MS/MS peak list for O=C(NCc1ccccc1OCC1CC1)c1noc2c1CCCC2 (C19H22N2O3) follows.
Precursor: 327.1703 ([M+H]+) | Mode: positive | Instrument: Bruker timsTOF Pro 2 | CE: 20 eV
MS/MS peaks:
w [0-5%]: m/z 122.0613,151.0878,152.0720
m [5-30%]: m/z 91.0547,124.0766,133.0660,150.0561,177.0917,178.1236,179.0826,273.1242
s [30-100%]: m/z 107.0500,119.0501,161.0972,167.0826,176.1081,204.1031,221.1295,327.1713
